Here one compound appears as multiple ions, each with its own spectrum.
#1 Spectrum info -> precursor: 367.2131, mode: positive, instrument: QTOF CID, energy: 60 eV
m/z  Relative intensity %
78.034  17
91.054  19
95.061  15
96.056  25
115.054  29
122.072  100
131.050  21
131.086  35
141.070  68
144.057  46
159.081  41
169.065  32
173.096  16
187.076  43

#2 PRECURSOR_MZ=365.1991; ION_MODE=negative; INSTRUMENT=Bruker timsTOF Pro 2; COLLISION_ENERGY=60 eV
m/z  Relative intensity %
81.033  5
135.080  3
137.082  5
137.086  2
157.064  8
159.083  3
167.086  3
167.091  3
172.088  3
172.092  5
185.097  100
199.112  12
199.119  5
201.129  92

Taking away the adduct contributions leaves 366.2058 from 367.2131 as [M+H]+, 366.2064 from 365.1991 as [M-H]-.
Formula: C21H26N4O2
Fragments: from the [M-H]- precursor, 201.129 C14H17O-; 199.112 C14H15O-; 185.097 C13H13O-; 157.064 C11H9O-; 137.082 C6H9N4-
Smiles: CC(C)c1ccc2c(c1)C1(CCO2)CC1C(=O)NC1CCc2ncnn2C1
